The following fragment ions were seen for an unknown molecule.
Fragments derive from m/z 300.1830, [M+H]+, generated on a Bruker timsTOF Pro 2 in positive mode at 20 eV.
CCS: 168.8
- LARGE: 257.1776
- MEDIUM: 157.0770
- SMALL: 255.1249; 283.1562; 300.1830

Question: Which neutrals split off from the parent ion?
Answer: CHNO (isocyanic acid) to 257.1776
Question: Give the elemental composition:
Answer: C16H21N5O
Question: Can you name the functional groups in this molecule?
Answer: tertiary amine, urea, benzene ring, pyrazole
Question: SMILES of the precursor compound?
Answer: NC(=O)N1CCCN(Cc2ccn(-c3ccccc3)n2)CC1
